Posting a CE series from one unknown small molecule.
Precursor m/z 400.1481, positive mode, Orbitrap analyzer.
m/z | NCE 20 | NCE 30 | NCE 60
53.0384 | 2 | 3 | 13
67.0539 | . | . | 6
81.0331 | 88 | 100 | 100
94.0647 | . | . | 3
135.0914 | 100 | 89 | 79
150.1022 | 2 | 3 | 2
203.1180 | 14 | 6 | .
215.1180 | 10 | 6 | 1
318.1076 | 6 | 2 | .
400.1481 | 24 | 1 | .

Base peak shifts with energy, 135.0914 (C8H11N2+) first, then 81.0331 (C5H5O+) at the top of the ramp.
{"adduct": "[M+H]+", "fragments": "135.0914 C8H11N2+, 81.0331 C5H5O+, 53.0384 C4H5+", "formula": "C21H22FN3O2S", "smiles": "Cn1nc(CN(Cc2ccco2)C(=O)CSc2ccc(F)cc2)c2c1CCC2"}
